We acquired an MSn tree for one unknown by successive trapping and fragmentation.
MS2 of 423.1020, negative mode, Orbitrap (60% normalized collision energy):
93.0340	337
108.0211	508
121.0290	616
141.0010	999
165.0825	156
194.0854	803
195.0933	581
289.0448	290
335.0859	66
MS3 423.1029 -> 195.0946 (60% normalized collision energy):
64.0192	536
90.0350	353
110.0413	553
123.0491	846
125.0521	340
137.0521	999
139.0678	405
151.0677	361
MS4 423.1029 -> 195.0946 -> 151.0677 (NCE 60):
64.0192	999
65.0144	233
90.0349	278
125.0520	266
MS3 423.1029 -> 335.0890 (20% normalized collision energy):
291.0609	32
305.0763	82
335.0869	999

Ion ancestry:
C19H20FN2O6S- -(C9H8O5S)-> C10H12FN2O- -(C2H4O)-> C8H8FN2-
C19H20FN2O6S- -(C3H4O3)-> C16H16FN2O3S-
Adduct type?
[M-H]-
Provide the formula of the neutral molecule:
C19H21FN2O6S
Structure, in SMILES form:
CCOc1ccc(S(=O)(=O)Nc2cc(F)cc(N3CCOCC3)c2)cc1C(=O)O
